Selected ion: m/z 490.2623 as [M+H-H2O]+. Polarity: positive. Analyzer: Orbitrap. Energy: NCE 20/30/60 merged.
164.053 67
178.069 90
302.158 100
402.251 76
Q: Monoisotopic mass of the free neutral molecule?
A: 507.2655
Q: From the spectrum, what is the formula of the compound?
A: C27H41NO6S
Q: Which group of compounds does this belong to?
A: Phenylpropanoids and polyketides > Macrolides and analogues > Epothilones and analogues
Q: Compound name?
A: Epothilone B
Q: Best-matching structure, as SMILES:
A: CC(=Cc1csc(C)n1)C1CC2OC2(C)CCCC(C)C(O)C(C)C(=O)C(C)(C)C(O)CC(=O)O1
